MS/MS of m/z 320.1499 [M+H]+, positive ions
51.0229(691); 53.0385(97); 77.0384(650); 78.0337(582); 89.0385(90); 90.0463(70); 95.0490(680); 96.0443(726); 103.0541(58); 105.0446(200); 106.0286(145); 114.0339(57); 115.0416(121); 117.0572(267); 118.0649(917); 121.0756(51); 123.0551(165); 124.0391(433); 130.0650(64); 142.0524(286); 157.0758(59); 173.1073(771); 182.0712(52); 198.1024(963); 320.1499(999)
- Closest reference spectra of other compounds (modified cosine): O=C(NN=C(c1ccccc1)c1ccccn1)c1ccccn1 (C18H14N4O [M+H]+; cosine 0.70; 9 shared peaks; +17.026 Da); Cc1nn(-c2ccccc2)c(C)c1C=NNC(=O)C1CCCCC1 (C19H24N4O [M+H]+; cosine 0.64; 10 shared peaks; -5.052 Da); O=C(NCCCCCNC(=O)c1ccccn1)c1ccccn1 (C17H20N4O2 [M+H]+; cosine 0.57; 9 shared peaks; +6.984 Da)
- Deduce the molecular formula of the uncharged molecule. C18H17N5O
- Please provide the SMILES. Cc1nn(-c2ccccc2)c(C)c1C=NNC(=O)c1ccccn1
- Instrument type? Orbitrap ID-X, MSn scans merged into one pseudo-MS2
- Which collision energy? stepped or merged NCE 20/30/40/45/60
